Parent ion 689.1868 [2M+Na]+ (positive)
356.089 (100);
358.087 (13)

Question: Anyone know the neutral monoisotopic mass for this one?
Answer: 333.0993
Question: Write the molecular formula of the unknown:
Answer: C15H16ClN5O2
Question: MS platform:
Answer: Bruker timsTOF Pro 2
Question: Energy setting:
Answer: stepped 20/40/60 eV
Question: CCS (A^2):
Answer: 239.6
